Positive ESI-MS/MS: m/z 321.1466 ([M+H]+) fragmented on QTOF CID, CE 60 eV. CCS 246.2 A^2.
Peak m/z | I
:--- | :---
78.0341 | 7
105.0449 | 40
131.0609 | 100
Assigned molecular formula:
C17H16N6O
Key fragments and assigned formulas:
131.0609 C8H7N2+
Give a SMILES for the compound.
O=C(NCc1cn2ccccc2n1)NCc1cn2ccccc2n1
What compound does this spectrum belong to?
1,3-bis({imidazo[1,2-a]pyridin-2-yl}methyl)urea
